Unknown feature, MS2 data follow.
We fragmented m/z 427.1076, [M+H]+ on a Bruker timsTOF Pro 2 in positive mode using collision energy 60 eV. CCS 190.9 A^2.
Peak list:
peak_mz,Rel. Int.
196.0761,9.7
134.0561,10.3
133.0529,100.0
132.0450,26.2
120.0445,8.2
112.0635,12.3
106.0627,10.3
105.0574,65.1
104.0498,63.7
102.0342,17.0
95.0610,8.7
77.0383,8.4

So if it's [M+H]+, the molecule itself is 427.1076 - 1.0073 = 426.1003 Da.
Elemental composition C20H18N4O5S (+1.3 ppm, RDBE 14), picked from 276 formulas within 10 ppm.
Reading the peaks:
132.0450 C8H6NO+, loss of C12H13N3O4S
112.0635 C5H8N2O+, loss of C15H11N2O4S
105.0574 C7H7N+, loss of C13H12N3O5S
104.0498 C7H6N+, loss of C13H13N3O5S
102.0342 C7H4N+, loss of C13H15N3O5S
Structure: O=S(=O)(Nc1onc(C)c1C)c1ccc(NC(=O)COc2ccc(C#N)cc2)cc1 (C20H18N4O5S).
